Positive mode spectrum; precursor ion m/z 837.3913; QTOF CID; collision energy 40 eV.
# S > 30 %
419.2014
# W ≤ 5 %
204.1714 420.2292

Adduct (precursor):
[2M+H]+
Top-ranked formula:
C22H30N2O4S
